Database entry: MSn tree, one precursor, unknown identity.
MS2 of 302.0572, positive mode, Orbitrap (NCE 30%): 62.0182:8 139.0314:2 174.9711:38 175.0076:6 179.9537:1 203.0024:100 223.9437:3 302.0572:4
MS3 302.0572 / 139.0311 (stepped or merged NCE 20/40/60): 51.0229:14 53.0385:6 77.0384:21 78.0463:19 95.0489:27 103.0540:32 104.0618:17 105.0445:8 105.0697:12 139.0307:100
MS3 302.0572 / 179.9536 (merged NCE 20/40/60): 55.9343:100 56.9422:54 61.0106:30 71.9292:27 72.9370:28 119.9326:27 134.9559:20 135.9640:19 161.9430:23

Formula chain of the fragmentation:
C11H14Cl2N5O+, minus C3H6ClN5O gives C8H8Cl+
1. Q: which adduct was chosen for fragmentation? [M+H]+
2. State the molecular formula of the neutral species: C11H13Cl2N5O
3. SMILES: CCOc1c(Cl)cc(Cl)cc1CNc1nnnn1C
